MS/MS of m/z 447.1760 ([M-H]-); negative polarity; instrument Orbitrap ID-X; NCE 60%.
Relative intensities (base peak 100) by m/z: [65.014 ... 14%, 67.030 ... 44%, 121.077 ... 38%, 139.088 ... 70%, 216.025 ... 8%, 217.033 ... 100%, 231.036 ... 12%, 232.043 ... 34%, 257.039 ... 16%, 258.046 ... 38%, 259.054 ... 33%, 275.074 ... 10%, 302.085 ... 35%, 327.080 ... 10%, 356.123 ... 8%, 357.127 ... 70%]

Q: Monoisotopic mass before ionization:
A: 448.1835
Q: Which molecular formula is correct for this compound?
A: C21H23F3N6O2
Q: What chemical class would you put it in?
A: Imidazopyrimidines / Purines and purine derivatives
Q: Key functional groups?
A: alcohol, aniline nitrogen, benzene ring, imidazole, pyrimidine, aryl fluoride
Q: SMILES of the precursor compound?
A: OC1CCC(Nc2ncc3nc(Nc4c(F)cc(F)cc4F)n(C4CCOC4)c3n2)CC1
Q: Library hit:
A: Tanzisertib
